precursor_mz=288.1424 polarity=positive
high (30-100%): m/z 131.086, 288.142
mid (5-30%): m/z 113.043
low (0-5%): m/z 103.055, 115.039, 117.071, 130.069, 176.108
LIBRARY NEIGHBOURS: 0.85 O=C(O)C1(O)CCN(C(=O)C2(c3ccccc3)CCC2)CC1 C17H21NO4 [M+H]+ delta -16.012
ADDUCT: [M+H-H2O]+
CANDIDATE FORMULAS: C12H18F3N5O (-2.2 ppm), C17H23NO2S (+2.4 ppm), C7H21F2N7O2S (+3.7 ppm), C12H24ClN5S (+5.2 ppm), C9H20ClN9O (-7.4 ppm); 23 CHNOPSFCl formulas within 10 ppm
FORMULA: C17H23NO2S
FRAGMENTS: 176.108 C11H14NO+; 131.086 C10H11+; 113.043 C6H9S+; 103.055 C8H7+
NAME: N-[(4-hydroxythian-4-yl)methyl]-1-phenylcyclobutane-1-carboxamide
SMILES: O=C(NCC1(O)CCSCC1)C1(c2ccccc2)CCC1
INSTRUMENT: Bruker timsTOF Pro 2
COLLISION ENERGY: 20 eV
CCS: 167.8
